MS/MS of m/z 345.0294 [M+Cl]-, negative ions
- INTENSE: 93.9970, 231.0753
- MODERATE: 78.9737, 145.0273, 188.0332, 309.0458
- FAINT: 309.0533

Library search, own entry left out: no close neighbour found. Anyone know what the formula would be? C11H13F3N2O3S. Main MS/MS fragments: 231.0753 C10H10F3N2O-; 188.0332 C8H5F3NO-; 93.9970 CH4NO2S-. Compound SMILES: O=S(C)(=O)NCCNC(=O)c1ccc(C(F)(F)F)cc1. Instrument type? Bruker timsTOF Pro 2. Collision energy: 40 eV. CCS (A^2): 237.8.
